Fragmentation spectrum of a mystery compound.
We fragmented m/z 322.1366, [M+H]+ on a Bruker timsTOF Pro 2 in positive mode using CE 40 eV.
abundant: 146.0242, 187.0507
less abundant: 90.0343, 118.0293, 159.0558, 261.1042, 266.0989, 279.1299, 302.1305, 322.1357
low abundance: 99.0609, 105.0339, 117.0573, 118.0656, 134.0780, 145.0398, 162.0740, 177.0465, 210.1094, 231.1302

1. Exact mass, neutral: 321.1289
2. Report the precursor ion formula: C16H18F2N3O2+
3. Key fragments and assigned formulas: 302.1305 C16H17FN3O2+, 187.0507 C10H7N2O2+, 159.0558 C9H7N2O+, 145.0398 C8H5N2O+, 134.0780 C6H10F2N+, 105.0339 C7H5O+, 90.0343 C6H4N+
4. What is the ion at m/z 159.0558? C9H7N2O+
5. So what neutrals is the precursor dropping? FH (hydrogen fluoride) to 302.1305
6. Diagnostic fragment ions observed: 105.0339 = benzoyl
7. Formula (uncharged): C16H17F2N3O2
8. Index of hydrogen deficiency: 9
9. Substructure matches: amide; benzene ring; piperidine
10. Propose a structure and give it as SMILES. c1(-c2ccc(C(=O)N3CCCCC3C(F)F)cc2)nnc(C)o1
